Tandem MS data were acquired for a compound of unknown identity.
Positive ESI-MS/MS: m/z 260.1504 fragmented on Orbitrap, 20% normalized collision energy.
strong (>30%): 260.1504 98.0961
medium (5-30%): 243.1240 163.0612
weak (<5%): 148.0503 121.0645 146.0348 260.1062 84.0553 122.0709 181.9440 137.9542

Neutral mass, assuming [M+H]+: 260.1504 - 1.0073 = 259.1431 Da.
4 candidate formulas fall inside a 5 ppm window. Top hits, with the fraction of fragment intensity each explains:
C13H17N5O -0.7 ppm, 98%
C13H25NS2 +1.1 ppm, 84%
C8H17F4N5 +4.3 ppm, 53%
C12H21NO5 +4.4 ppm, 53%
Note: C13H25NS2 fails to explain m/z 148.0503, but C13H17N5O accounts for it as C7H6N3O+.
Result: C13H17N5O explains the most MS/MS signal at -0.7 ppm, RDBE 8.
Main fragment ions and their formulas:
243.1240 C13H15N4O+, loss of ammonia (H3N)
163.0612 C7H7N4O+, loss of C6H11N
148.0503 C7H6N3O+, loss of C6H12N2
146.0348 C7H4N3O+, loss of C6H14N2
98.0961 C6H12N+, loss of C7H6N4O
Putative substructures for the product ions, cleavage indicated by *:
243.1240 *CCCC(NC(=O)c1cnc2nccn2c1)C(*)C
163.0612 *NC(=O)c1cnc2nccn2c1
148.0503 *C(=O)c1cnc2nccn2c1
146.0348 *C(=O)c1cnc2nccn2c1
We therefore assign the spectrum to CC1NCCCC1NC(=O)c1cnc2nccn2c1, a compound of formula C13H17N5O.
